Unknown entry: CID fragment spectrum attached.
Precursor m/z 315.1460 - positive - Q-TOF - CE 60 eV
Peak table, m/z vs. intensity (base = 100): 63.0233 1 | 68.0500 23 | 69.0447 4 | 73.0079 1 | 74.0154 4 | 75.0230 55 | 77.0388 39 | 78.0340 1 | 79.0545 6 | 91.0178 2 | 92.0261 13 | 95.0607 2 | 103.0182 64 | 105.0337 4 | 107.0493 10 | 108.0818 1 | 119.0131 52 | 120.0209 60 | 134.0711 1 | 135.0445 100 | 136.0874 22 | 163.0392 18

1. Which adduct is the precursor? [M+H]+
2. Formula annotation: C16H18N4O3
3. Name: methyl 3-({2-methyl-5H,6H,7H,8H-[1,2,4]triazolo[1,5-a]pyridin-8-yl}carbamoyl)benzoate
4. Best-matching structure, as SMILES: COC(=O)c1cccc(C(=O)NC2CCCn3nc(C)nc32)c1
